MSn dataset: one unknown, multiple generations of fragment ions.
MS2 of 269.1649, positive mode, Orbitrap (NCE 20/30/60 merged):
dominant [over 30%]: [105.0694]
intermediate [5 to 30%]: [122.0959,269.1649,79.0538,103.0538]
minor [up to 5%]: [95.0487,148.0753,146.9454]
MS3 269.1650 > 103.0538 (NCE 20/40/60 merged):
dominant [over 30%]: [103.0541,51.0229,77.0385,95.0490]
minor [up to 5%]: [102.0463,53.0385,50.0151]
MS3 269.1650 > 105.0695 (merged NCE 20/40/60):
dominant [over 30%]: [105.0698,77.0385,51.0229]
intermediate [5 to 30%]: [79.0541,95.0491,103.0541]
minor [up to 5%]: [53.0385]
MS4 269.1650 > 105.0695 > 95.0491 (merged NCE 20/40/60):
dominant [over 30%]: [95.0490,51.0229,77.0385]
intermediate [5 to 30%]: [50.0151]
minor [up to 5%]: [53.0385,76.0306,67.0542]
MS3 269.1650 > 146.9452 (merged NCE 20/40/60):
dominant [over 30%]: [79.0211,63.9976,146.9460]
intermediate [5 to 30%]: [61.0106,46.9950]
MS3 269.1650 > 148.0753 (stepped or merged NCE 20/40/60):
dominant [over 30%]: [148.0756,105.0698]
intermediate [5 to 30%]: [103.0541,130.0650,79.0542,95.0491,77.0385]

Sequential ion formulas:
C17H21N2O+ -(C9H14N2O)-> C8H7+
C17H21N2O+ -(C9H12N2O)-> C8H9+
C17H21N2O+ -(C8H11N)-> C9H10NO+
ADDUCT	[M+H]+
FORMULA	C17H20N2O
SMILES	O=C(NCCc1ccccc1)NCCc1ccccc1
NAME	1,3-Diphenethylurea
